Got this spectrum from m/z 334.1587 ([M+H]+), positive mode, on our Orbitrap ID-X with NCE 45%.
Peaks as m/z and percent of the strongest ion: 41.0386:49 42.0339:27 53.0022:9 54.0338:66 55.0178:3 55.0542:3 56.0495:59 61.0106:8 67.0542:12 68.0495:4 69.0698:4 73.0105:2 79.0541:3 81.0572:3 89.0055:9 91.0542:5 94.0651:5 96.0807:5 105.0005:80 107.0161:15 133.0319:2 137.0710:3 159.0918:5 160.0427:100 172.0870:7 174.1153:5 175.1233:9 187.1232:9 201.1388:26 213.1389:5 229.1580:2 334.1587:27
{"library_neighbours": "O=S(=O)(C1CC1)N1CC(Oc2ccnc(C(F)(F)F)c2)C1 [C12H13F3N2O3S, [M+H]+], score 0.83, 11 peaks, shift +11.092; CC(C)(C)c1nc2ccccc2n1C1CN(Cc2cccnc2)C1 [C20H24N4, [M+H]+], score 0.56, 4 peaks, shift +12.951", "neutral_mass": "333.1511", "candidate_formulas": "C17H23N3O2S (+1.0 ppm), C10H23N9S2 (-1.1 ppm), C15H25FNO4P (+2.7 ppm), C14H21F6NO (-3.9 ppm); 24 CHNOPSFCl formulas within 5 ppm", "formula": "C17H23N3O2S", "precursor_ion": "C17H24N3O2S+", "fragments": "160.0427 C6H10NO2S+, 105.0005 C3H5O2S+, 54.0338 C3H4N+", "smiles": "CC(C)(C)c1nc2ccccc2n1C1CN(S(=O)(=O)C2CC2)C1"}
